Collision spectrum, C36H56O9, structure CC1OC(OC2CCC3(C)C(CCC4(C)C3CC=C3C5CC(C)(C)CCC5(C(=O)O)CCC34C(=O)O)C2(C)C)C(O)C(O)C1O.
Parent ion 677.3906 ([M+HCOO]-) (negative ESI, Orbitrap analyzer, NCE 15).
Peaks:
327.2137 9
587.3929 100
631.3834 27
